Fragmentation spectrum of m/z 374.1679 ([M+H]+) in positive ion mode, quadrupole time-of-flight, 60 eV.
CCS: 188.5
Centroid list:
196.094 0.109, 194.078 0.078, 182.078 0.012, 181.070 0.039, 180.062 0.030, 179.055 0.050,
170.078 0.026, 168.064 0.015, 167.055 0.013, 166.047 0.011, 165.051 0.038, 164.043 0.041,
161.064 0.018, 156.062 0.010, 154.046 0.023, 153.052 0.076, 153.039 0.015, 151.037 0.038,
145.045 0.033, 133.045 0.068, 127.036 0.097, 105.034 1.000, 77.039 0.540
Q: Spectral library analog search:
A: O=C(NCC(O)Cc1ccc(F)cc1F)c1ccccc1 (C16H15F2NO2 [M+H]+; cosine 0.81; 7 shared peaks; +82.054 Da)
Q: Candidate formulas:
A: C22H25ClFNO (-0.7 ppm), C20H21F2N3O2 (+1.2 ppm), C26H19N3 (+7.3 ppm); 74 CHNOPSFCl formulas within 10 ppm
Q: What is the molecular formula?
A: C20H21F2N3O2
Q: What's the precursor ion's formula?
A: C20H22F2N3O2+
Q: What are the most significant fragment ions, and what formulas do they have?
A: 196.094 C11H12F2N+; 105.034 C7H5O+; 77.039 C6H5+
Q: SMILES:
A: CN1CCC(NC(=O)CNC(=O)c2ccccc2)C1c1ccc(F)c(F)c1
